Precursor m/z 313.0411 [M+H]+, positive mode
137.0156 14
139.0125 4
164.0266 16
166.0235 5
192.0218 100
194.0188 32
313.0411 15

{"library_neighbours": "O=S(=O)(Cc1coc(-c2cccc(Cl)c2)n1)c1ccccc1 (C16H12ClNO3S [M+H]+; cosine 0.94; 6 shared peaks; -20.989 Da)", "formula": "C13H13ClN2O3S", "precursor_ion": "C13H14ClN2O3S+", "fragments": "192.0218 C10H7ClNO+, 164.0266 C9H7ClN+", "rdbe": "8", "smiles": "N1(Cc2coc(-c3cccc(Cl)c3)n2)CCCS1(=O)=O", "name": "2-{[2-(3-chlorophenyl)-1,3-oxazol-4-yl]methyl}-1lambda6,2-thiazolidine-1,1-dione", "instrument": "Bruker timsTOF Pro 2", "collision_energy": "20 eV", "ccs": "166.1"}
